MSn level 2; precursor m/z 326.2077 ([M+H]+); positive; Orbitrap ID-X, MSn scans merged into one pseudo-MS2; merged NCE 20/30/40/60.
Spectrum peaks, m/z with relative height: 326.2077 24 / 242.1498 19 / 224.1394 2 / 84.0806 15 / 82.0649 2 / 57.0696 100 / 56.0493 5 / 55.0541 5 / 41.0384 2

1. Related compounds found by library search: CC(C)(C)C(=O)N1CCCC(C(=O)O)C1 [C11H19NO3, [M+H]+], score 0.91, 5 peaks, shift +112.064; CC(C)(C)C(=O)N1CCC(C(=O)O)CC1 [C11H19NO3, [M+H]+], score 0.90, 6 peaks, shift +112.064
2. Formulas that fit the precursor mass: C16H27N3O4 (+0.8 ppm), C9H27N9O2S (-1.3 ppm), C14H29F2N3OS (+1.5 ppm); 11 CHNOPSFCl formulas within 5 ppm
3. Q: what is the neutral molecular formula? C16H27N3O4
4. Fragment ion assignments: 242.1498 C11H20N3O3+, 84.0806 C5H10N+, 57.0696 C4H9+
5. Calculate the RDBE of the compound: 5
6. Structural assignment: COCCN1C(=O)CN(C2CCN(C(=O)C(C)(C)C)CC2)C1=O
7. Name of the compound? 1-[1-(2,2-dimethylpropanoyl)piperidin-4-yl]-3-(2-methoxyethyl)imidazolidine-2,4-dione
